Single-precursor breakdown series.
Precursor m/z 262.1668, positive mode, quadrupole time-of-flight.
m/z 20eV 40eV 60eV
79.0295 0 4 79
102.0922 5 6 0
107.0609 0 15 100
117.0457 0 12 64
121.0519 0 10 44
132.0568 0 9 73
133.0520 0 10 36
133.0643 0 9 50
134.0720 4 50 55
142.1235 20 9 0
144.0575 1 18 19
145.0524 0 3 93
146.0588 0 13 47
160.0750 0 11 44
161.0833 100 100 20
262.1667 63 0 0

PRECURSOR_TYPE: [M+H]+. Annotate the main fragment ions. 161.0833 C8H9N4+, 145.0524 C7H5N4+, 144.0575 C8H6N3+, 142.1235 C8H16NO+, 134.0720 C7H8N3+, 133.0520 C6H5N4+, 132.0568 C7H6N3+, 121.0519 C5H5N4+. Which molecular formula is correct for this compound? C13H19N5O. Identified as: 3-{[2-(3-methylmorpholin-4-yl)propyl]amino}pyrazine-2-carbonitrile. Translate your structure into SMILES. C1OCCN(C(C)CNc2nccnc2C#N)C1C.
